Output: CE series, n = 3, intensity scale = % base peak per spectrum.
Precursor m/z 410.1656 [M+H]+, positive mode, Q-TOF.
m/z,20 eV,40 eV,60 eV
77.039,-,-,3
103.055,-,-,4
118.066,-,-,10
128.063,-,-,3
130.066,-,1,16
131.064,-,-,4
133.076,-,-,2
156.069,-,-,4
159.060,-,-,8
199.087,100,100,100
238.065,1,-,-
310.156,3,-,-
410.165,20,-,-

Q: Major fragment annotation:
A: 199.087 C12H11N2O+
Q: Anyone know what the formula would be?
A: C21H23N5O2S
Q: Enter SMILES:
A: Cc1nn(-c2ccccc2)c(C)c1C(=O)N1CCCC(C(=O)Nc2nccs2)C1
